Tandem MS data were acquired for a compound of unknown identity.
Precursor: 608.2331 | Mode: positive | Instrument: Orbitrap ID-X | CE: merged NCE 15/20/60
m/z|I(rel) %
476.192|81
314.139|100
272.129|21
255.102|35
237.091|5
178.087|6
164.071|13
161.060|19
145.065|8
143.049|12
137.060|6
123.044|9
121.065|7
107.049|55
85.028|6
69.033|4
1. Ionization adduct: [M+H]+
2. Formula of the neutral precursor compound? C29H37NO13
3. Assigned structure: CC(=O)N1CCc2ccc(O)c(OC3OC(COC4OCC(O)(CO)C4O)C(O)C(O)C3O)c2C1Cc1ccc(O)cc1
